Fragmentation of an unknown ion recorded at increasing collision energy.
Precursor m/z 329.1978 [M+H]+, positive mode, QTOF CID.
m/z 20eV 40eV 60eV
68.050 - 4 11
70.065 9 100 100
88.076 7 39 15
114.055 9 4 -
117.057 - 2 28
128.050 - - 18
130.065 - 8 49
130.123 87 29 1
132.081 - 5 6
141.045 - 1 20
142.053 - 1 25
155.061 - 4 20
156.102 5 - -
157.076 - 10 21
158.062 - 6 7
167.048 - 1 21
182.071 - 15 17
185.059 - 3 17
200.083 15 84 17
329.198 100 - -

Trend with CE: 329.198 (C18H25N4O2+) dominant early, 70.065 (C4H8N+) dominant late.
Fragment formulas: 200.083 C11H10N3O+; 182.071 C11H8N3+; 157.076 C10H9N2+; 155.061 C10H7N2+; 142.053 C9H6N2+; 141.045 C9H5N2+; 130.123 C7H16NO+; 128.050 C9H6N+
Proposed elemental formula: C18H24N4O2
Molecular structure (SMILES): C1C(OC(C)C)CCN1C(=O)Nc1nn(C)cc1-c1ccccc1
